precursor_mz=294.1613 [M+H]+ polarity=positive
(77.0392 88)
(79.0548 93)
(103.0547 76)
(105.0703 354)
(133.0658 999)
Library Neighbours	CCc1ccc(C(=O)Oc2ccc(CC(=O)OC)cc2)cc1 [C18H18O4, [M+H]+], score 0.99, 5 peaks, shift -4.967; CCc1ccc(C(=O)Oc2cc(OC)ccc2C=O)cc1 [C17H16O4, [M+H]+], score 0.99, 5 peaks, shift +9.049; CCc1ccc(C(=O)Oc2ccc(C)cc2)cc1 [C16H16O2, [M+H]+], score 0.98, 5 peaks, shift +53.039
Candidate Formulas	C8H20FN9S (-2.1 ppm), C10H21ClFN7 (+3.2 ppm), C12H21F2N3O3 (-3.7 ppm), C18H19N3O (+4.1 ppm), C13H25FNO3P (-5.4 ppm); 15 CHNOPSFCl formulas within 10 ppm
Formula	C18H19N3O
Diagnostic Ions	77.0392 = phenyl
Rdbe	11
Groups	amide; nitrile; benzene ring; pyridine
Smiles	Cc1ccc(C(=O)N(CCC#N)Cc2ccccn2)c(C)c1
Instrument	Bruker timsTOF Pro 2
Collision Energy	20/40/60 eV combined
Ccs	168.7
